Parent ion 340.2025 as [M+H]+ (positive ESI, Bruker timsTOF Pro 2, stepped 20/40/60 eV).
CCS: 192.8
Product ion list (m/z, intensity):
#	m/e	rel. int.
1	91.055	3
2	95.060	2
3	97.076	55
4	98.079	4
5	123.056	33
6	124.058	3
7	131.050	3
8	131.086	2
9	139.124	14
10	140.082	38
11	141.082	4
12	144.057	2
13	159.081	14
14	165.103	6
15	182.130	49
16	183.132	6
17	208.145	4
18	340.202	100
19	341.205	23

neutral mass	339.1947
precursor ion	C20H26N3O2+
fragments	182.130 C9H16N3O+, 140.082 C6H10N3O+, 97.076 C5H9N2+
formula	C20H25N3O2
rdbe	10
groups	amide, benzene ring, furan, pyrazole
smiles	O=C(NC(C)c1oc2ccccc2c1C)c1c(C)nn(CCC)c1C
name	3,5-dimethyl-N-[(1R)-1-(3-methyl-1-benzofuran-2-yl)ethyl]-1-propyl-1H-pyrazole-4-carboxamide
